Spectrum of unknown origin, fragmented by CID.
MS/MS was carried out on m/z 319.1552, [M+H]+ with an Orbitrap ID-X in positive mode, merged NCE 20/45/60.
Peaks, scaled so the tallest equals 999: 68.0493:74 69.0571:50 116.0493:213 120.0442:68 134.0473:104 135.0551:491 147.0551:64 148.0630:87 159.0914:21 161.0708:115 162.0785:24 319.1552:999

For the [M+H]+ case the neutral comes to 319.1552 - 1.0073 = 318.1479 Da.
My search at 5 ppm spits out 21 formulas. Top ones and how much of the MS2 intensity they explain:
C19H18N4O -0.4 ppm, 100%
C9H16F2N10O +0.8 ppm, 100%
C11H22N6O3S +1.6 ppm, 68%
C16H19FN4O2 -4.0 ppm, 100%
Candidate C19H18N4O preferred (-0.4 ppm, RDBE 13); candidates such as C9H16F2N10O achieve the same coverage only with more heteroatom kinds.
Top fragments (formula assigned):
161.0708 C9H9N2O+, loss of C10H10N2
148.0630 C8H8N2O+, loss of C11H11N2
135.0551 C7H7N2O+, loss of C12H12N2
134.0473 C7H6N2O+, loss of C12H13N2
120.0442 C7H6NO+, loss of C12H13N3
116.0493 C8H6N+, loss of C11H13N3O
68.0493 C4H6N+, loss of C15H13N3O
Fragment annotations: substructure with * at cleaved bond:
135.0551 *N(*)c1nc2ccccc2o1
134.0473 *N(*)c1nc2ccccc2o1
120.0442 *c1nc2ccccc2o1
116.0493 *Cc1cccc(C#N)c1
Note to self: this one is N#Cc1cccc(CN2CCN(c3nc4ccccc4o3)CC2)c1, C19H18N4O.
